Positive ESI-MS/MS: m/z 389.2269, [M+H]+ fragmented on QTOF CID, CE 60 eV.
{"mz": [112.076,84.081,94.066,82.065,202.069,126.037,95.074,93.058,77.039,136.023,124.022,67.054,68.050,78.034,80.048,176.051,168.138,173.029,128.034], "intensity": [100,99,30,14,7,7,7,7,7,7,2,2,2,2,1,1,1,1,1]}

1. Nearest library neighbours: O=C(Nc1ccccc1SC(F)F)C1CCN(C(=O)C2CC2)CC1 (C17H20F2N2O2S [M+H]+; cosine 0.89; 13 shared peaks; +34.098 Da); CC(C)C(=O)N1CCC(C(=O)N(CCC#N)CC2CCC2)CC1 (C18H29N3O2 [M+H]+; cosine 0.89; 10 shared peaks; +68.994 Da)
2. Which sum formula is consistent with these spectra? C22H32N2O2S
3. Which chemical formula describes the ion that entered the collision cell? C22H33N2O2S+
4. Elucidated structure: CC(C)(C)C(=O)N1CCC(C(=O)Nc2ccccc2SC2CCCC2)CC1
